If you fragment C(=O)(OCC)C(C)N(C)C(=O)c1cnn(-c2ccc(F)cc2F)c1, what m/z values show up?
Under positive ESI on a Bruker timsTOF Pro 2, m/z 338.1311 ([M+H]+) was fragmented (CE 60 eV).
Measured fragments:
```text
x=113.0199 height=27 ann=C6H3F2+
x=120.0248 height=18
x=125.0202 height=28
x=132.0247 height=16
x=136.0198 height=7
x=140.0313 height=100
x=148.0309 height=11
x=151.0360 height=22
x=152.0313 height=86
x=159.0360 height=16
x=165.0265 height=10
x=178.0338 height=9 ann=C9H4F2N2+
x=179.0419 height=24 ann=C9H5F2N2+
x=180.0266 height=21
x=181.0242 height=7
x=207.0371 height=59 ann=C10H5F2N2O+
```
CCS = 177.5
